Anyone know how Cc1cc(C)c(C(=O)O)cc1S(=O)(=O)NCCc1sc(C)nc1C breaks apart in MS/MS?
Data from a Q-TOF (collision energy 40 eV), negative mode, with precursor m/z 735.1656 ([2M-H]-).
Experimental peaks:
184.0438|0.04 [C8H10NO2S-]
323.0895|0.64 [C15H19N2O2S2-]
367.0794|1.00 [C16H19N2O4S2-]
Collision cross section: 258.7
